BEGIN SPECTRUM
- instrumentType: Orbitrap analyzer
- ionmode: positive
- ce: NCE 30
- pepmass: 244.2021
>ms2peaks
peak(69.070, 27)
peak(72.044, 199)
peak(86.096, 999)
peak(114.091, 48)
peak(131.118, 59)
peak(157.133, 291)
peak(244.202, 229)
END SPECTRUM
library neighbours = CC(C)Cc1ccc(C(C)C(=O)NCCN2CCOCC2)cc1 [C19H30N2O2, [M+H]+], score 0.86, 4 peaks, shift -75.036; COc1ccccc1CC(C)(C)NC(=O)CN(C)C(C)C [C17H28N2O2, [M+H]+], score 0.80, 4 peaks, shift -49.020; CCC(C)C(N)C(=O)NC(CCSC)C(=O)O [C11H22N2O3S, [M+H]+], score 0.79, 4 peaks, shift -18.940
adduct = [M+H]+
candidate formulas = C12H25N3O2 (+0.6 ppm)
formula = C12H25N3O2
diagnostic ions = 86.096 = leucine/isoleucine immonium
groups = amide; primary amine; tertiary amine; morpholine
smiles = CCC(C)C(N)C(=O)NCCN1CCOCC1
